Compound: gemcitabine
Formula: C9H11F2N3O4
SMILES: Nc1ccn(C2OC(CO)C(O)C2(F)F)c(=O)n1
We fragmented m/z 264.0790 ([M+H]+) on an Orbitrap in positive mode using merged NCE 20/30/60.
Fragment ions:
59.029 6 C3H4F+
69.045 5 C3H5N2+
87.024 3 C4H4FO+
95.024 11 C4H3N2O+
112.050 100 C4H6N3O+
264.079 8 C9H12F2N3O4+
